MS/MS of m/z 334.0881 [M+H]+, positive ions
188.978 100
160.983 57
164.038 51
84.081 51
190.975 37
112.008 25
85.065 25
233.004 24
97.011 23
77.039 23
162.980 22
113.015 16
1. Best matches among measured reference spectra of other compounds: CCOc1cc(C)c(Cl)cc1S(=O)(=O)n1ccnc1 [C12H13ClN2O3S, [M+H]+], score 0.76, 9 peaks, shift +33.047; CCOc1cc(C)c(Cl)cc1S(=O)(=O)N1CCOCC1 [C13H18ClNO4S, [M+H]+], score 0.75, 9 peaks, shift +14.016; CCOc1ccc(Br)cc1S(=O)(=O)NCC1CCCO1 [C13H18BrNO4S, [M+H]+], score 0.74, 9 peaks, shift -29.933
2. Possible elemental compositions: C17H13F2NO4 (-1.3 ppm), C14H20ClNO4S (+2.0 ppm), C13H20NO5PS (+2.5 ppm), C9H21Cl2N5O2S (+4.6 ppm), C15H15N3O4S (+7.5 ppm); 77 CHNOPSFCl formulas within 10 ppm
3. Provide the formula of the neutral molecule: C14H20ClNO4S
4. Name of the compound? 5-chloro-2-ethoxy-4-methyl-N-[(oxolan-2-yl)methyl]benzene-1-sulfonamide
5. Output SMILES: CCOc1cc(C)c(Cl)cc1S(=O)(=O)NCC1CCCO1
6. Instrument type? Bruker timsTOF Pro 2
7. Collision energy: 20/40/60 eV combined
8. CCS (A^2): 173.3
